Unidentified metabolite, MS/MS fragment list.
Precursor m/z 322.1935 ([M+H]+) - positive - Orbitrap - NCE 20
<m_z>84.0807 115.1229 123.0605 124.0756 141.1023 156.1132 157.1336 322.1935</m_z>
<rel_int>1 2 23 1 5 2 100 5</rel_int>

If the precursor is [M+H]+, then M = 322.1935 - 1.0073 = 321.1862 Da.
Candidates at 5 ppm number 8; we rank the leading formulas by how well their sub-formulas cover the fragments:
C17H24FN3O2 +3.0 ppm, 100%
C14H25F2N3O3 -0.5 ppm, 83%
C17H27N3OS -3.9 ppm, 83%
C10H24FN9S +0.9 ppm, 20%
C19H28ClNO +0.9 ppm, 2%
C17H24FN3O2 was retained as the molecular formula: +3.0 ppm, RDBE 7, best fragment agreement.
Fragment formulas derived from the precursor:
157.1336 C8H17N2O+, loss of C9H8FNO
141.1023 C7H13N2O+, loss of C10H12FNO
123.0605 C8H8F+, loss of C9H17N3O2
Annotation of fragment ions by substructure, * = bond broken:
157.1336 *N(C)CC1CCN(C(C)=O)C1
123.0605 *Cc1ccc(F)c(C)c1
Structure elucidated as CC(=O)N1CCC(CN(C)C(=O)NCc2ccc(F)c(C)c2)C1; its formula is C17H24FN3O2.
